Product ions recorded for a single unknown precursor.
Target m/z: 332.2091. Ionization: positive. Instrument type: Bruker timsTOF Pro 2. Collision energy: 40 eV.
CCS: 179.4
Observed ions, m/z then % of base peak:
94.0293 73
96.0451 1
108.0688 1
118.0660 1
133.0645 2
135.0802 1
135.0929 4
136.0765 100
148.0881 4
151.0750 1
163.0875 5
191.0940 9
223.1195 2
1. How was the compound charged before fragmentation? [M+H]+
2. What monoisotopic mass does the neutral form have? 331.2008
3. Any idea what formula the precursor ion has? C17H26N5O2+
4. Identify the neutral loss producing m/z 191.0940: C8H15NO
5. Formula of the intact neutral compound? C17H25N5O2
6. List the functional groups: amide, methoxy, piperidine
7. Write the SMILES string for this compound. COCc1n[nH]c(C2CCCCN2C(=O)c2cccn2C(C)C)n1
